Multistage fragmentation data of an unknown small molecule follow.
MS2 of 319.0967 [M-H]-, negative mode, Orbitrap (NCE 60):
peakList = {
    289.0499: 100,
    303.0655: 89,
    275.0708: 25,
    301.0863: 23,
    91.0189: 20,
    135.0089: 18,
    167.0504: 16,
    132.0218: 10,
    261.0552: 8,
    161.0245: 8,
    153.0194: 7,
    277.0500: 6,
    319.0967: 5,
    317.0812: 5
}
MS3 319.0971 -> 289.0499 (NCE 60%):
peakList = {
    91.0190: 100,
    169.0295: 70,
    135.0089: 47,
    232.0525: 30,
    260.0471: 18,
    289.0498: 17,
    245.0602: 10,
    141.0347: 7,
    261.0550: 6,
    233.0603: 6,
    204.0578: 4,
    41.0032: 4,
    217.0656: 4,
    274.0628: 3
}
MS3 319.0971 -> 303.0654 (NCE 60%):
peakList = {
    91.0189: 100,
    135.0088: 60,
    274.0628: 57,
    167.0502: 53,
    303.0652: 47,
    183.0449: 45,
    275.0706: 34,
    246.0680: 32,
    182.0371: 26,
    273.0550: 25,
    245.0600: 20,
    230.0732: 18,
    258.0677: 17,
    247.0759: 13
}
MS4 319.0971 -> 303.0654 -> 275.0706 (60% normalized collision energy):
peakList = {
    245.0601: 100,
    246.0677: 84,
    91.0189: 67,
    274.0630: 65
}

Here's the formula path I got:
C20H15O4- -(C2H6)-> C18H9O4-
C20H15O4- -(CH4)-> C19H11O4- -(CO)-> C18H11O3-
Q: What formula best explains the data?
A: C20H16O4
Q: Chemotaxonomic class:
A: Phenylpropanoids and polyketides > Isoflavonoids > Pyranoisoflavonoids
Q: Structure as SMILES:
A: CC1(C)C=Cc2cc(-c3coc4cc(O)ccc4c3=O)ccc2O1
Q: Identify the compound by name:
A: Corylin
Q: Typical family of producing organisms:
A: Fabaceae
